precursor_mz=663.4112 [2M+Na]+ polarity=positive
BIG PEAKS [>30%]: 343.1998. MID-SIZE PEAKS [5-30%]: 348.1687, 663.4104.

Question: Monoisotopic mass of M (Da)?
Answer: 320.2100
Question: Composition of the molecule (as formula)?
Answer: C18H28N2O3
Question: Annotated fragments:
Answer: 343.1998 C18H28N2NaO3+
Question: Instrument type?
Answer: Bruker timsTOF Pro 2
Question: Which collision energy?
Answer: 20 eV
Question: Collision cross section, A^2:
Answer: 256.7
